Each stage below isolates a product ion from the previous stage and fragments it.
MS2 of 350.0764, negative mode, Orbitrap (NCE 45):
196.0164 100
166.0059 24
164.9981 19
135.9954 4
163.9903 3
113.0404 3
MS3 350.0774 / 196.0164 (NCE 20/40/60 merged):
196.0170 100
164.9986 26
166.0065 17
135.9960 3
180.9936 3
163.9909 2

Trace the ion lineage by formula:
C15H16ClF3NO3-, minus C6H9F3O gives C9H7ClNO2-
Adduct	[M-H]-
Formula	C15H17ClF3NO3
Smiles	COCc1cc(Cl)ccc1NC(=O)C1(C(F)(F)F)CCOCC1
